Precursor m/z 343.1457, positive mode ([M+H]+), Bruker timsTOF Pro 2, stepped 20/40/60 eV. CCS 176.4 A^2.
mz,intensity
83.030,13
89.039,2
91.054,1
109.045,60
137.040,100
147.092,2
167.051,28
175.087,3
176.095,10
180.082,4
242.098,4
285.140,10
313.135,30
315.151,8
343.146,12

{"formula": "C19H19FN2O3", "fragments": "313.135 C18H18FN2O2+, 137.040 C8H6FO+, 109.045 C7H6F+", "neutral_losses": "CH2O (formaldehyde) to 313.135", "diagnostic_ions": "109.045 = fluorobenzyl", "smiles": "O=C1NCCN(Cc2cc(F)cc3c2OCOC3)C1c1ccccc1"}
